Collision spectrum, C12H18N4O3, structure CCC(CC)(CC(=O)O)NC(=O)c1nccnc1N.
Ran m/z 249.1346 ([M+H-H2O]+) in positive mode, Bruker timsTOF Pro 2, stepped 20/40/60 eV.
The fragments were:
ion 86.0969: 44 | ion 94.0409: 26 | ion 111.0807: 4 | ion 122.0348: 24 | ion 189.0553: 6 | ion 207.1243: 100.
